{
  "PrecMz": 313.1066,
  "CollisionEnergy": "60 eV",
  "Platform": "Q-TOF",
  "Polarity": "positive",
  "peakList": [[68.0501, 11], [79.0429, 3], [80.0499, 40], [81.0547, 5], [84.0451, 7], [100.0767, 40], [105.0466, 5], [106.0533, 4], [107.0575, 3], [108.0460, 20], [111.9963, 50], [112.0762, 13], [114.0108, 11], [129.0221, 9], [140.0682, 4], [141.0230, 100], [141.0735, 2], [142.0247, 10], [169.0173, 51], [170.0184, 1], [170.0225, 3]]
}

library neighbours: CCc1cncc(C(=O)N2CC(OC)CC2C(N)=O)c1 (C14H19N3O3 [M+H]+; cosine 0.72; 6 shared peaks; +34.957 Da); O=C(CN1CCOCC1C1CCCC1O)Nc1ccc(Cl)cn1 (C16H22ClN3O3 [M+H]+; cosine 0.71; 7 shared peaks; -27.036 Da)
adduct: [M+H]+
candidate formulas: C10H17F5O5 (-0.9 ppm), C13H17ClN4O3 (+1.3 ppm), C10H18ClFN4O4 (-2.4 ppm), C13H19F3O3S (-4.4 ppm), C13H17ClF4N2 (-7.4 ppm); 56 CHNOPSFCl formulas within 10 ppm
formula: C13H17ClN4O3
smiles: COC1CC(C(N)=O)N(CC(=O)Nc2ccc(Cl)cn2)C1
